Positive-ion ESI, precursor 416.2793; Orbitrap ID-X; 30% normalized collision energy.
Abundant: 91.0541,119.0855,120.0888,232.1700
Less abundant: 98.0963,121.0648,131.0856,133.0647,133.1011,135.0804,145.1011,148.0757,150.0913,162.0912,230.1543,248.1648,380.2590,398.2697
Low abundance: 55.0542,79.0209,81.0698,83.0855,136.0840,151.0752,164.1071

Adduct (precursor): [M+H]+
Detected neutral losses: H4O2 (two waters) to 380.2590
What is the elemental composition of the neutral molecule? C25H37NO4
Suggested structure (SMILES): OCc1cc(C(O)CNCCCCCCOCCCCc2ccccc2)ccc1O
Compound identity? salmeterol
